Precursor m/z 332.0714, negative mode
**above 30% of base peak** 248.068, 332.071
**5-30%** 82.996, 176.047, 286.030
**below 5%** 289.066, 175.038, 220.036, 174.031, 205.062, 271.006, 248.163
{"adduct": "[M-H]-", "candidate_formulas": "C13H9F2N7O2 (+0.3 ppm), C15H15N3O4S (+1.0 ppm), C10H13ClF5N5 (+2.1 ppm); 75 CHNOPSFCl formulas within 10 ppm", "formula": "C15H15N3O4S", "precursor_ion": "C15H14N3O4S-", "smiles": "CCOC(=O)C1=C(C)Nc2[nH]c(=O)[nH]c(=O)c2C1c1cccs1", "instrument": "Bruker timsTOF Pro 2", "collision_energy": "stepped 20/40/60 eV", "ccs": "171.4"}
